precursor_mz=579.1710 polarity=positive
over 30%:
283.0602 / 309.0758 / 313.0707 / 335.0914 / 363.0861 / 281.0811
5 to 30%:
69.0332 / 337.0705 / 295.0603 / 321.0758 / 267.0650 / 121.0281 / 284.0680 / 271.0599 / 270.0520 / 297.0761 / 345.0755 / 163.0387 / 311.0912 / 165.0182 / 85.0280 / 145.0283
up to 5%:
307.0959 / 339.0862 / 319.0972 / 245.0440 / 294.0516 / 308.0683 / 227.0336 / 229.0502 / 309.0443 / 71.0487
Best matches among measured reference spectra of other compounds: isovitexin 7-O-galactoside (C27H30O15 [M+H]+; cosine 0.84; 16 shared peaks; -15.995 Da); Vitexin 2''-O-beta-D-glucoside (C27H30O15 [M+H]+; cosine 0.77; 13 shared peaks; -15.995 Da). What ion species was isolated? [M+H]+. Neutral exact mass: 578.1636. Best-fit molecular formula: C27H30O14. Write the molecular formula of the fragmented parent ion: C27H31O14+. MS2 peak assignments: 313.0707 C17H13O6+; 309.0758 C18H13O5+; 283.0602 C16H11O5+. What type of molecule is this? Flavonoids / Flavonoid glycosides. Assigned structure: CC1OC(Oc2cc(O)c3c(=O)cc(-c4ccc(O)cc4)oc3c2C2OC(CO)C(O)C(O)C2O)C(O)C(O)C1O. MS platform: Orbitrap ID-X. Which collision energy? 60% (normalized).
